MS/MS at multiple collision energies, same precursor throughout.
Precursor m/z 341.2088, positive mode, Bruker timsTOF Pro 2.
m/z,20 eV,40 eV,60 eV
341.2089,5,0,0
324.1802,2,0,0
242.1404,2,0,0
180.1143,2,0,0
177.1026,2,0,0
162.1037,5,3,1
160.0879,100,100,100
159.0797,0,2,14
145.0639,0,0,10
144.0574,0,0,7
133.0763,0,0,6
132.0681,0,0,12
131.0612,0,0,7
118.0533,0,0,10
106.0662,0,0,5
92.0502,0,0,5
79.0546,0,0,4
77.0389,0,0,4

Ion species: [M+H]+
Which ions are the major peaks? 160.0879 C9H10N3+; 132.0681 C8H8N2+
Give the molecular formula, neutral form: C18H24N6O
Molecular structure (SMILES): Cc1nn(C)c2ncc(CNC3CCCOC3c3cnn(C)c3)cc12
What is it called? (2R,3S)-N-({1,3-dimethyl-1H-pyrazolo[3,4-b]pyridin-5-yl}methyl)-2-(1-methyl-1H-pyrazol-4-yl)oxan-3-amine
